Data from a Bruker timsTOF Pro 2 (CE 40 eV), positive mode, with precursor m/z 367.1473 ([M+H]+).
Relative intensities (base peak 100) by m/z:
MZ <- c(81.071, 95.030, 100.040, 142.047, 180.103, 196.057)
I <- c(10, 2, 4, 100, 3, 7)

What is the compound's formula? C18H20F2N2O4. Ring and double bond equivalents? 9. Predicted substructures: carboxylic acid, amide, lactam, benzene ring, aryl fluoride. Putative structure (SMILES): O=C(O)C1CCC(NC(=O)C2CC(=O)N(c3ccc(F)cc3F)C2)CC1.
